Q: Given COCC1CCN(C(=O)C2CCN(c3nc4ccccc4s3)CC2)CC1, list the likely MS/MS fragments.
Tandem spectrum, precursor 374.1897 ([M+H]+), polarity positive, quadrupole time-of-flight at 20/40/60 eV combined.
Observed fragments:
374.192: 1000 <C20H28N3O2S+>
245.075: 253 <C13H13N2OS+>
224.165: 40 <C13H22NO2+>
217.080: 292 <C12H13N2S+>
189.049: 107 <C10H9N2S+>
163.033: 388 <C8H7N2S+>
136.022: 34 <C7H6NS+>
98.097: 39 <C6H12N+>
CCS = 191.8
